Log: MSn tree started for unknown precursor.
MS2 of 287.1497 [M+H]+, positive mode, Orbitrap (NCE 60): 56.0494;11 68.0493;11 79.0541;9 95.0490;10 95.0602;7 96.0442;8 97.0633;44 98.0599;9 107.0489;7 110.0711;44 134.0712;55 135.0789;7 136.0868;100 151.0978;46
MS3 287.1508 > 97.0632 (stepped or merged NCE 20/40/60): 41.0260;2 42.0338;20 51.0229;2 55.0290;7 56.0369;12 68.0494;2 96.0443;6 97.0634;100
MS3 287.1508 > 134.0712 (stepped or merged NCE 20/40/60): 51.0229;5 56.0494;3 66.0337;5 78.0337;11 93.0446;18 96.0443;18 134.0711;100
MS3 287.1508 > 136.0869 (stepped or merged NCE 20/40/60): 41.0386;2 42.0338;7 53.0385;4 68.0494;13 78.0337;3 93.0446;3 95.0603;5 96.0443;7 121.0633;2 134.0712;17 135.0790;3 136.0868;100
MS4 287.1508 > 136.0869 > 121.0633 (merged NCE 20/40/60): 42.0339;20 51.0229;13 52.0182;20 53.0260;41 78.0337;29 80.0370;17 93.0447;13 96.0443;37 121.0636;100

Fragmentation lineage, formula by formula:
C15H19N4O2+ -(C11H12NO2)-> C4H7N3+
C15H19N4O2+ -(C8H11NO2)-> C7H8N3+
C15H19N4O2+ -(C8H9NO2)-> C7H10N3+ -(CH3)-> C6H7N3+
1. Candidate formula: C15H18N4O2
2. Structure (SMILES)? Cc1nc2n(n1)CC(NC(=O)COc1ccccc1)CC2
